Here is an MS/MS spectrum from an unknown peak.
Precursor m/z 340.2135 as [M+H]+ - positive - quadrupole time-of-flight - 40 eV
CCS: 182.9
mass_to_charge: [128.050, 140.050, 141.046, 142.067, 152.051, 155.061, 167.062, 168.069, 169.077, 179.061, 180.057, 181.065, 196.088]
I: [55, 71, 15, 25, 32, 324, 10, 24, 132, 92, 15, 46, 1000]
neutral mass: 339.2059
fragments: 196.088 C12H10N3+; 179.061 C12H7N2+; 169.077 C11H9N2+; 155.061 C10H7N2+; 140.050 C10H6N+
formula: C19H25N5O
smiles: CC(NCc1cn(C)nc1-c1ccc(C#N)cc1)C1CN(C)CCO1
